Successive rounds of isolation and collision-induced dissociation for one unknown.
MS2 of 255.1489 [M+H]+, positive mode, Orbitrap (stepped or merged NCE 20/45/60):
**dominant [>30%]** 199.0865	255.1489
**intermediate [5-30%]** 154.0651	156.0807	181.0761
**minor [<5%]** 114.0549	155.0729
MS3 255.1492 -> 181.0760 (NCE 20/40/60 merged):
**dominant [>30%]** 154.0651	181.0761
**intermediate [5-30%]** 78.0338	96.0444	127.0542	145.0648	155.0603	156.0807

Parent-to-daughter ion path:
C16H19N2O+ -(C4H10O)-> C12H9N2+
{"formula": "C16H18N2O", "smiles": "CC(C)(C)NC(=O)c1cccc(-c2ccncc2)c1"}
